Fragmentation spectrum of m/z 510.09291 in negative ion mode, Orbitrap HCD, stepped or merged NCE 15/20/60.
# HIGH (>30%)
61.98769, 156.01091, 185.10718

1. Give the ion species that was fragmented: [M+Cl]-
2. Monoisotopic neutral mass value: 475.1236
3. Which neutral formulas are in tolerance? C22H25N3O5S2 (-0.1 ppm), C13H24F6N5O3PS (-1.4 ppm), C14H24ClF6N5O2S (-1.8 ppm); 172 CHNOPSFCl formulas within 5 ppm
4. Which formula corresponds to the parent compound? C22H25N3O5S2
5. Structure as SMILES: CC(=O)Nc1ccc(S(=O)(=O)C2CS(=O)(=O)CC2NCCc2c[nH]c3ccccc23)cc1
